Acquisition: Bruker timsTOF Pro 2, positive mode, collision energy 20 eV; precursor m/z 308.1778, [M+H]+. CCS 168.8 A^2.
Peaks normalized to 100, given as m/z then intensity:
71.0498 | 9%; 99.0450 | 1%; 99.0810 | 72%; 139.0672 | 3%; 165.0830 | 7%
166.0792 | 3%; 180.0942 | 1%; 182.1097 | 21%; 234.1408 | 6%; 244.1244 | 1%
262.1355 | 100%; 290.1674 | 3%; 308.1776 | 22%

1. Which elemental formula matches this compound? C16H22FN3O2
2. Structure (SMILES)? CCOC1(C(=O)N2CCN(c3cccc(F)n3)CC2)CCC1
